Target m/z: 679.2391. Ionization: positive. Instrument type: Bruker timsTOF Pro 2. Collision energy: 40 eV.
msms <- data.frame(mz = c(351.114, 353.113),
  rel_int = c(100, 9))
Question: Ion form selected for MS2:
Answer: [2M+Na]+
Question: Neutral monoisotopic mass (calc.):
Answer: 328.1245
Question: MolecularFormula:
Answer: C18H20N2O2S
